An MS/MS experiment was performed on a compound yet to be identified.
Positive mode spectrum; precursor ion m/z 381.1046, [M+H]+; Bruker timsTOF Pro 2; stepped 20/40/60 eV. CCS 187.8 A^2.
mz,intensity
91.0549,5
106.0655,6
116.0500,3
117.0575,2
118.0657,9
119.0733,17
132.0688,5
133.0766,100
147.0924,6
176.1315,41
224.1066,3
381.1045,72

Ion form [M+H]+; neutral M computed as 381.1046 - 1.0073 = 380.0973.
Accurate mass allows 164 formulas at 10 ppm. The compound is C18H21ClN2O3S (+3.1 ppm, 9 rings plus double bonds).
With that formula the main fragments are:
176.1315 C11H16N2+, loss of C7H6ClO3S
147.0924 C9H11N2+, loss of C9H11ClO3S
133.0766 C8H9N2+, loss of C10H13ClO3S
132.0688 C8H8N2+, loss of C10H14ClO3S
119.0733 C8H9N+, loss of C10H13ClNO3S
118.0657 C8H8N+, loss of C10H14ClNO3S
106.0655 C7H8N+, loss of C11H14ClNO3S
The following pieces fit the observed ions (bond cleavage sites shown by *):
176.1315 *Nc1cccc2c1CN(CCC)C2
147.0924 *CN1Cc2cccc(N*)c2C1
133.0766 *Nc1cccc2c1CN(*)C2
132.0688 *Nc1cccc2c1CN(*)C2
Identified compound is 2-chloro-5-methoxy-N-(2-propyl-2,3-dihydro-1H-isoindol-4-yl)benzene-1-sulfonamide; C18H21ClN2O3S; CCCN1Cc2cccc(NS(=O)(=O)c3cc(OC)ccc3Cl)c2C1
